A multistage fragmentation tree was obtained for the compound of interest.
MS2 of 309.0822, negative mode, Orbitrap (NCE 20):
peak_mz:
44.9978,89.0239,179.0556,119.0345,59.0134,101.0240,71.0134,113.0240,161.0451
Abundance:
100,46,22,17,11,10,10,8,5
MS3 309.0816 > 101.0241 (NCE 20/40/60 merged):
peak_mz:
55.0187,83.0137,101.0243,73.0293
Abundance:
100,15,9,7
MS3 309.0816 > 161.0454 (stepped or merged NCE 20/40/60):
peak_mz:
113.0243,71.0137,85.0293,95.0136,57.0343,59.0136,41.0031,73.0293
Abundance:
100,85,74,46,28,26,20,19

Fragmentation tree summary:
C11H17O10- -(C7H12O7)-> C4H5O3-
C11H17O10- -(C5H8O5)-> C6H9O5-
ADDUCT: [M+HCOO]-
FORMULA: C10H16O8
CLASS: Carbohydrates and carbohydrate conjugates
SMILES: O1CC(OC2OC(CO)C(O)C(O)C2O)CC1=O
NAME: Kinsenoside
